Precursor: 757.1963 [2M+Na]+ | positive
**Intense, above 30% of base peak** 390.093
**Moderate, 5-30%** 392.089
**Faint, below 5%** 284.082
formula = C16H21N3O3S2
rdbe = 8
instrument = Bruker timsTOF Pro 2
collision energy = 60 eV
ccs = 271.1
